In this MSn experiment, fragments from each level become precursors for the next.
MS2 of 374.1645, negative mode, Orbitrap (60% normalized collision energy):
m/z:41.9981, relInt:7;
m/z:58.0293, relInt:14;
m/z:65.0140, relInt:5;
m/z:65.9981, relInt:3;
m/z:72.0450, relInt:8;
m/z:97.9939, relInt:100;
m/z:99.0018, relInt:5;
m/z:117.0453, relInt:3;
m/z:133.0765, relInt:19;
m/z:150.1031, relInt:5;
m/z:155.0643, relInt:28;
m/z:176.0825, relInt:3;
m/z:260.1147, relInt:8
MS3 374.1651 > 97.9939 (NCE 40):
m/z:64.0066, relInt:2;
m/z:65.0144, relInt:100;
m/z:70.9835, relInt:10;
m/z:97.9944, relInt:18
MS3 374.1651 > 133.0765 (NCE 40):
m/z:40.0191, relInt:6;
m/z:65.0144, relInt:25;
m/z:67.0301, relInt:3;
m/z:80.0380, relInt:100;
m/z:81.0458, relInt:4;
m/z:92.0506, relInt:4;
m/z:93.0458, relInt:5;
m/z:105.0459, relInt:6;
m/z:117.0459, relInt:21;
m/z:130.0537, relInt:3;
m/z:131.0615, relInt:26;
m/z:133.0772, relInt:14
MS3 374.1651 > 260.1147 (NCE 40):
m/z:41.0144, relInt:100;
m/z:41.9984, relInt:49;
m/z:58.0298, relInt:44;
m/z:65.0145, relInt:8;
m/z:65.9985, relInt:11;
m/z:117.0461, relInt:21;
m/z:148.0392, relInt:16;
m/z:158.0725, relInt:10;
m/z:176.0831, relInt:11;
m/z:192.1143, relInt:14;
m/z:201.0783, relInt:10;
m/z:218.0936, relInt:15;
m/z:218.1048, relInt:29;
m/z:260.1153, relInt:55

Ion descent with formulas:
C18H24N5O2S- -(C15H22N3O2)-> C3H2N2S-
C18H24N5O2S- -(C10H15N3O2S)-> C8H9N2-
Which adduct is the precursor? [M-H]-. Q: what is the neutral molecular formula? C18H25N5O2S. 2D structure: C1c2c(C(=O)Nc3ncc(C(C)(C)C)s3)cnn2CCC1CNC(C)=O.
